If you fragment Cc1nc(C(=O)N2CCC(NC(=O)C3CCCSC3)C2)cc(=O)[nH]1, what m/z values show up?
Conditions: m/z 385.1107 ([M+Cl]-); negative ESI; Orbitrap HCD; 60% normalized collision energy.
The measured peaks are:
# mass|height|label
41.9981|0.16|CNO-
67.0185|0.05|
68.0137|0.14|
98.0607|0.07|
101.0428|0.46|
109.0405|0.95|
144.0488|0.10|
204.0779|1.00|C10H10N3O2-
221.1047|0.21|C10H13N4O2-
303.1482|0.05|C15H19N4O3-
315.1475|0.18|C16H19N4O3-
349.1355|0.11|C16H21N4O3S-
